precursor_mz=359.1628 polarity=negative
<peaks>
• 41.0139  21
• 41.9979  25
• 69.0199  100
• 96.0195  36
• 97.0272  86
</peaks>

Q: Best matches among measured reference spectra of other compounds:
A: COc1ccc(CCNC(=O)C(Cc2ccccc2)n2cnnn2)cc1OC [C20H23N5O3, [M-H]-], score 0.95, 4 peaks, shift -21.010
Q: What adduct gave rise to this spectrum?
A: [M-H]-
Q: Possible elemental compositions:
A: C20H20N6O (+0.6 ppm), C17H29FN2OS2 (-1.3 ppm), C17H21FN6O2 (-2.6 ppm); 37 CHNOPSFCl formulas within 5 ppm
Q: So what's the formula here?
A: C20H20N6O
Q: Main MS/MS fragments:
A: 41.9979 CNO-
Q: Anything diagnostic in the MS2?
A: 41.9979 = cyanate
Q: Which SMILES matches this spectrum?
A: n1nncn1CC(C(=O)NCCc1c[nH]c2ccccc12)c1ccccc1
Q: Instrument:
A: Orbitrap ID-X
Q: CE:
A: 60% (normalized)
